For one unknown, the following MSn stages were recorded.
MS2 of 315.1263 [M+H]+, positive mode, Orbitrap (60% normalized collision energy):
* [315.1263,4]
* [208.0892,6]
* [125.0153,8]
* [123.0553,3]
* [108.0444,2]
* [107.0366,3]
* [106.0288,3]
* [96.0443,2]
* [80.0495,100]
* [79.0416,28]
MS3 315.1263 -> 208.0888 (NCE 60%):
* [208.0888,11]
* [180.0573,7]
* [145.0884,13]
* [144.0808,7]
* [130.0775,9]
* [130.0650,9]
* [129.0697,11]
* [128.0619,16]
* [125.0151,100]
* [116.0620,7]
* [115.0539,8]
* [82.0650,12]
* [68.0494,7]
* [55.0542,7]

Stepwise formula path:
C18H20ClN2O+ -(C6H5NO)-> C12H15ClN+
{"formula": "C18H19ClN2O", "smiles": "O=C(c1ccncc1)N1CCCCC(c2ccc(Cl)cc2)C1"}
